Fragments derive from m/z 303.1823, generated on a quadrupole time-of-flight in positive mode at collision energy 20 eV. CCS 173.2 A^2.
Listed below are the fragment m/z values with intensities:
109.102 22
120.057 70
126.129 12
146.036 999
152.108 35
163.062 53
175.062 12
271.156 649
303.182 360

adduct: [M+H]+
neutral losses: CH4O (methanol) to 271.156
formula: C16H22N4O2
smiles: COCCC1(CNC(=O)c2cnn3ncccc23)CCCC1
